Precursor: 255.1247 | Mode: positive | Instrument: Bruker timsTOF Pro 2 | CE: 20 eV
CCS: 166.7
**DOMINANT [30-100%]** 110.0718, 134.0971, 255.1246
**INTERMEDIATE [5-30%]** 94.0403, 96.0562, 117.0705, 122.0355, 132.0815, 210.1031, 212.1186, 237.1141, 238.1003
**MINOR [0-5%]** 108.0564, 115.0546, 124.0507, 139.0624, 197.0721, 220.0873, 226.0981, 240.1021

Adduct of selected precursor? [M+H]+. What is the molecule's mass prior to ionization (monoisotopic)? 254.1168. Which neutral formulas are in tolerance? C11H23FOS2 (0.0 ppm), C14H14N4O (+2.6 ppm), C12H19N2O2P (-3.9 ppm), C14H22S2 (+4.5 ppm); 16 CHNOPSFCl formulas within 10 ppm. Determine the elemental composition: C14H14N4O. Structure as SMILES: Nc1nccnc1C(=O)NC1(c2ccccc2)CC1. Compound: 3-amino-N-(1-phenylcyclopropyl)pyrazine-2-carboxamide.
